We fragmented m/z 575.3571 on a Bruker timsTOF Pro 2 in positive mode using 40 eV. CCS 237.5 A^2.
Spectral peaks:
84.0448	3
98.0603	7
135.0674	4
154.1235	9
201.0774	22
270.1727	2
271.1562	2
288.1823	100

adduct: [2M+H]+
formula: C15H21N5O
precursor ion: C30H43N10O2+
fragments: 288.1823 C15H22N5O+; 201.0774 C10H9N4O+; 154.1235 C9H16NO+; 135.0674 C6H7N4+; 98.0603 C5H8NO+
smiles: Cc1cc(C#N)nc(NC2CCC(=O)NC2C(C)(C)C)n1
